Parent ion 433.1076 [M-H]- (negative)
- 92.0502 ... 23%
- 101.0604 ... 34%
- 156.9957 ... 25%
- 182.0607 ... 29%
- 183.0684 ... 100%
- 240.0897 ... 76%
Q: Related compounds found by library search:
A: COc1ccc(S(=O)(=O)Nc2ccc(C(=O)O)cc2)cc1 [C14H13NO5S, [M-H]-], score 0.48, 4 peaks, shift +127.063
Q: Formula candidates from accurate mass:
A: C20H22N2O7S (+0.2 ppm), C17H26ClF3O5S (+1.7 ppm), C21H20F6OS (+2.2 ppm); 134 CHNOPSFCl formulas within 5 ppm
Q: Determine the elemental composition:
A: C20H22N2O7S
Q: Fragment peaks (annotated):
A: 101.0604 C5H9O2-; 92.0502 C6H6N-
Q: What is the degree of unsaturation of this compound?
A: 11
Q: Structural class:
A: Benzene and substituted derivatives / Benzoic acids and derivatives
Q: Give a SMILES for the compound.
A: CC(C)(C)C(=O)Oc1ccc(S(=O)(=O)Nc2ccccc2C(=O)NCC(=O)O)cc1
Q: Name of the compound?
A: Sivelestat
Q: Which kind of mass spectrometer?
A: Orbitrap ID-X
Q: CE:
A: 60% (normalized)
